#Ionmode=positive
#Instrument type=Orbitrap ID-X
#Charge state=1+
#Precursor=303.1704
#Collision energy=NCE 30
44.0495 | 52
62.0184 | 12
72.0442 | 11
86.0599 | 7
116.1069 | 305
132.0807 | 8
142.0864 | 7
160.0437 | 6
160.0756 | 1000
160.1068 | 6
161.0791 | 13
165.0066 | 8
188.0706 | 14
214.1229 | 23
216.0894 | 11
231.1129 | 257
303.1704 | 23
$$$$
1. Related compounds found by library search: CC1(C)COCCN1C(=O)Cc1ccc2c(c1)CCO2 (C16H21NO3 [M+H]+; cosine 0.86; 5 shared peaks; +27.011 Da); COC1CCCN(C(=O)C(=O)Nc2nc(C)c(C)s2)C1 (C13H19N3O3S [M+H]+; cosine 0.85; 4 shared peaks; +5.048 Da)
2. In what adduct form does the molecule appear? [M+H]+
3. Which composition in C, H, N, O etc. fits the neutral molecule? C17H22N2O3
4. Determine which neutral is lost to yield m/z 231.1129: C4H8O
5. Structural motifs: amide, methoxy, benzene ring, indole, morpholine
6. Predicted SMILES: COc1cccc2[nH]cc(CC(=O)N3CCOCC3(C)C)c12
